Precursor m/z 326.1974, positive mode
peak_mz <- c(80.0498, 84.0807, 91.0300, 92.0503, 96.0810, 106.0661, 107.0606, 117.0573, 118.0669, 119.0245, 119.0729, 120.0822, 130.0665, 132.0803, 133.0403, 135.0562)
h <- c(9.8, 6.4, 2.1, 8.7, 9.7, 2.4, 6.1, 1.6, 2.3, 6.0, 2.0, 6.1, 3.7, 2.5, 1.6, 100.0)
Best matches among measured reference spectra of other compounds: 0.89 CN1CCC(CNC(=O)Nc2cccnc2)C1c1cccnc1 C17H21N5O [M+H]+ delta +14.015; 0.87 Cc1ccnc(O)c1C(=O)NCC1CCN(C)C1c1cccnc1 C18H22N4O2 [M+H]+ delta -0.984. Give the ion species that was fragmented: [M+H]+. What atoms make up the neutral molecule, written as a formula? C18H23N5O. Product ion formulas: 135.0562 C7H7N2O+; 96.0810 C6H10N+; 92.0503 C6H6N+; 84.0807 C5H10N+; 80.0498 C5H6N+. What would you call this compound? 3-{[(2R,3S)-1-methyl-2-(pyridin-3-yl)pyrrolidin-3-yl]methyl}-1-(6-methylpyridin-3-yl)urea. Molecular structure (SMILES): Cc1ccc(NC(=O)NCC2CCN(C)C2c2cccnc2)cn1. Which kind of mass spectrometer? Bruker timsTOF Pro 2. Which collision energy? 60 eV. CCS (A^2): 182.8.
